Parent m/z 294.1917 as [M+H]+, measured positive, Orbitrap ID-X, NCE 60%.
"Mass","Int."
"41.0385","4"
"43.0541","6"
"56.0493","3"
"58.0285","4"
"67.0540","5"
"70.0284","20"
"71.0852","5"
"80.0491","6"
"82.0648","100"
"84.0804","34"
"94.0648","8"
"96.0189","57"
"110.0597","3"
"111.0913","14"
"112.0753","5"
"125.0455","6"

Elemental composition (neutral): C14H23N5O2. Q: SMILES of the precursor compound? CC(C)C(C)NC(=O)C1CCN(C(=O)c2cn[nH]n2)CC1.
